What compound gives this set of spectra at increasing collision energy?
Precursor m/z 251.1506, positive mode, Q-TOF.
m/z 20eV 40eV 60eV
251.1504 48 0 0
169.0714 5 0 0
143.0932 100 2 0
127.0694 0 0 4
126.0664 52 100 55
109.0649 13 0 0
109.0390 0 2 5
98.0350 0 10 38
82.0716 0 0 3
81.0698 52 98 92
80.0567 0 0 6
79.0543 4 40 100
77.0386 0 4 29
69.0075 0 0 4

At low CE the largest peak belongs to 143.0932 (C5H11N4O+); by high CE, 79.0543 (C6H7+) is largest.
Question: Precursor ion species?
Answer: [M+H]+
Question: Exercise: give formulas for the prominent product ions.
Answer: 143.0932 C5H11N4O+; 126.0664 C5H8N3O+; 109.0649 C7H9O+; 98.0350 C3H4N3O+; 81.0698 C6H9+; 79.0543 C6H7+; 77.0386 C6H5+
Question: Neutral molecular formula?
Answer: C12H18N4O2
Question: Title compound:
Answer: (1R,3r,5S)-N-[3-(5-oxo-2,5-dihydro-1H-1,2,4-triazol-3-yl)propyl]bicyclo[3.1.0]hexane-3-carboxamide
Question: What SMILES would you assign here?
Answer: O=C(NCCCc1nc(=O)[nH][nH]1)C1CC2CC2C1
